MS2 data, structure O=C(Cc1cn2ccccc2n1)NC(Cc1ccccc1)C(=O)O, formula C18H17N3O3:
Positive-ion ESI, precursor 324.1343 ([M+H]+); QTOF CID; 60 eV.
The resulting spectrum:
77.039 = 23
78.034 = 125
103.054 = 41
105.045 = 536
120.081 = 22
131.061 = 1000
159.055 = 39
